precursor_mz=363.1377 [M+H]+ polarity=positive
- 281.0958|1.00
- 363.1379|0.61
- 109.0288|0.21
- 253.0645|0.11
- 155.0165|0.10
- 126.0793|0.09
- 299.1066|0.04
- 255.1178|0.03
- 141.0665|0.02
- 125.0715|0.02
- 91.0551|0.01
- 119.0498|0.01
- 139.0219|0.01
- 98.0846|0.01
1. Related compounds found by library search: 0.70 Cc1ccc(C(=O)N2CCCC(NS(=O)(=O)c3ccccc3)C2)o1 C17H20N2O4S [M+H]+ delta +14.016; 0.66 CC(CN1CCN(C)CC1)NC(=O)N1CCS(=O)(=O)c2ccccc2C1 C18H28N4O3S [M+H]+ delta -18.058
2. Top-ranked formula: C18H22N2O4S
3. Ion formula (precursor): C18H23N2O4S+
4. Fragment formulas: 281.0958 C13H17N2O3S+, 253.0645 C11H13N2O3S+, 109.0288 C6H5O2+
5. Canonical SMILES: Cc1ccc(S(=O)(=O)N2CCCN(C(=O)c3occc3C)CC2)cc1
6. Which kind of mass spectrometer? Bruker timsTOF Pro 2
7. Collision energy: 20 eV
8. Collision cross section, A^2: 260.0
